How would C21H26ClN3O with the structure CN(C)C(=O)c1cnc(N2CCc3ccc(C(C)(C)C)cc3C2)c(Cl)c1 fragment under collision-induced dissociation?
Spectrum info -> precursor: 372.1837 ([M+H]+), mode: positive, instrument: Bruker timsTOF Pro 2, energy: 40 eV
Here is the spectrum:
- LARGE: 212.059 [C9H11ClN3O+] 271.064 [C15H12ClN2O+] 316.122 [C17H19ClN3O+]
- MEDIUM: 117.070 [C9H9+] 161.133 [C12H17+] 169.016 [C7H6ClN2O+] 243.068 [C14H12ClN2+] 372.183 [C21H27ClN3O+]
- SMALL: 72.044 [C3H6NO+] 173.133 [C13H17+] 200.058 [C8H11ClN3O+] 370.169
CCS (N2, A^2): 198.4
